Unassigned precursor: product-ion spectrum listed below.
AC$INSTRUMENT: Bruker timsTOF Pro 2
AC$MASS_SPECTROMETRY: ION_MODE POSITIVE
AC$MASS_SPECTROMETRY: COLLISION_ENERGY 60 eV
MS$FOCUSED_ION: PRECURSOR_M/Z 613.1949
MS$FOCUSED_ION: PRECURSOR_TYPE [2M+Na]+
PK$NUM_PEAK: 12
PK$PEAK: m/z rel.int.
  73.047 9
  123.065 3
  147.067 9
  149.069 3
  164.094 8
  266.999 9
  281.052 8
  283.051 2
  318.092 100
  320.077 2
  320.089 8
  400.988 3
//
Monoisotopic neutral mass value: 295.1024. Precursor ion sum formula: C20H42N6NaO6S4+. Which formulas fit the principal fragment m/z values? 318.092 C10H21N3NaO3S2+; 149.069 C6H10N2NaO+. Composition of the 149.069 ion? C6H10N2NaO+. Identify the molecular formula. C10H21N3O3S2. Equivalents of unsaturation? 2. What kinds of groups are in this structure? amide; sulfonamide; thioether. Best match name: 3-(dimethylsulfamoyl)-N-methyl-N-(propan-2-yl)-1,3-thiazolidine-4-carboxamide. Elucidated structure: CC(C)N(C)C(=O)C1CSCN1S(=O)(=O)N(C)C.
